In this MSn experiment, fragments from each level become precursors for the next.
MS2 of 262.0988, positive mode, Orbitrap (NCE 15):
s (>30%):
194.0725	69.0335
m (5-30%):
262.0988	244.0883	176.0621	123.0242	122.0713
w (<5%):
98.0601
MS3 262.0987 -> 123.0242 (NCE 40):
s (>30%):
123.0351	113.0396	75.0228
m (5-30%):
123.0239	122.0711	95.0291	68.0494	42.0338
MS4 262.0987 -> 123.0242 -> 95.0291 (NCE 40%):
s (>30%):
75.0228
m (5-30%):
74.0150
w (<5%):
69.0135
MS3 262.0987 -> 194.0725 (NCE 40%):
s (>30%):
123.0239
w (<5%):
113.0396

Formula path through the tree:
C13H13FN3O2+ -(C4H4O)-> C9H9FN3O+
Adduct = [M+H]+
Formula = C13H12FN3O2
Smiles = O=C(NCc1noc(-c2ccc(F)cc2)n1)C1CC1
